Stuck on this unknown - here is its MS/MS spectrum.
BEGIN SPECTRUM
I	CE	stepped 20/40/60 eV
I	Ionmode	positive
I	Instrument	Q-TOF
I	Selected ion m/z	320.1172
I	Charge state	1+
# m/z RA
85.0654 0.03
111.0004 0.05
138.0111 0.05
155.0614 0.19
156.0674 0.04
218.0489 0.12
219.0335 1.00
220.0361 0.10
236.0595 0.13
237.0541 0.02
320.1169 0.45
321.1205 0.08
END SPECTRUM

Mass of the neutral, [M+H]+ basis: 320.1172 - 1.0073 = 319.1099 Da
Taking C16H18ClN3O2 from the 52 candidates at 10 ppm (+3.7 ppm error, RDBE 9).
Working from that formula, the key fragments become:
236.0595 C11H11ClN3O+, loss of C5H8O
219.0335 C11H8ClN2O+, loss of C5H11NO
218.0489 C11H9ClN3+, loss of C5H10O2
111.0004 C6H4Cl+, loss of C10H15N3O2
85.0654 C5H9O+, loss of C11H10ClN3O
The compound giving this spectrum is 1-(2-chlorophenyl)-4-methyl-N-(3-methyloxolan-3-yl)-1H-pyrazole-3-carboxamide, C16H18ClN3O2, SMILES Cc1cn(-c2ccccc2Cl)nc1C(=O)NC1(C)CCOC1.
